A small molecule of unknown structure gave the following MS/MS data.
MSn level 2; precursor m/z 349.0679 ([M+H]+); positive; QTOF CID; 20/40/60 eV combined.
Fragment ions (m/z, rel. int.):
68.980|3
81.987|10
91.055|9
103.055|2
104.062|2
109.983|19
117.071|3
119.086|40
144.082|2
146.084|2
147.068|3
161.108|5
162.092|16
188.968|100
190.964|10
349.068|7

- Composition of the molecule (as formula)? C16H16N2O3S2
- In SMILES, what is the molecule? Cc1ccc(C)c(Cc2noc(-c3csc(S(C)(=O)=O)c3)n2)c1
